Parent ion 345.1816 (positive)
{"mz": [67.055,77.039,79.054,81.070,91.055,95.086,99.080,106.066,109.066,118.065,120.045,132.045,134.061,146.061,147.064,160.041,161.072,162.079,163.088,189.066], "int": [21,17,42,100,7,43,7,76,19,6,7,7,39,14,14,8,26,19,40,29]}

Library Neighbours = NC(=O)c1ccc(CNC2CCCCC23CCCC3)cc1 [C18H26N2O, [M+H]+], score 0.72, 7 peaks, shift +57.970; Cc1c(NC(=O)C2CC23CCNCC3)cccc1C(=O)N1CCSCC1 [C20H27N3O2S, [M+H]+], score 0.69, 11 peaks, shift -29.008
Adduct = [M+H]+
Neutral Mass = 344.1736
Candidate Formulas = C12H30ClN4O3P (-0.2 ppm), C19H24N2O4 (+2.1 ppm), C17H26F2N2OS (+2.7 ppm), C12H29FN4O2S2 (+7.9 ppm), C17H23F3N2O2 (+9.2 ppm); 53 CHNOPSFCl formulas within 10 ppm
Formula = C19H24N2O4
Fragments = 106.066 C7H8N+, 95.086 C7H11+, 81.070 C6H9+
Diagnostic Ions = 77.039 = phenyl
Groups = ester; amide; lactam; methoxy; benzene ring
Smiles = COC(=O)CC1(CC(=O)Nc2cccc3c2CN(C)C3=O)CCCC1
Instrument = Bruker timsTOF Pro 2
Collision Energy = 60 eV
Ccs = 185.7
